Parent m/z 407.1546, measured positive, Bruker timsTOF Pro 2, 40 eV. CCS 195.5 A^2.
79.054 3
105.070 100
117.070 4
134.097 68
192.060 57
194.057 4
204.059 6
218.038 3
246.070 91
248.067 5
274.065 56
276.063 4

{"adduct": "[M+H]+", "neutral_mass": "406.1463", "candidate_formulas": "C12H23N8O6P (-1.2 ppm), C14H26F3N2O6P (-1.8 ppm), C21H27ClN2O2S (-2.1 ppm), C22H22N4O2S (+2.4 ppm), C15H32Cl2N2O4S (+3.3 ppm); 167 CHNOPSFCl formulas within 10 ppm", "formula": "C22H22N4O2S", "smiles": "O=C(Nc1nnc(Cc2ccccc2)s1)C1CC(=O)N(CCc2ccccc2)C1"}
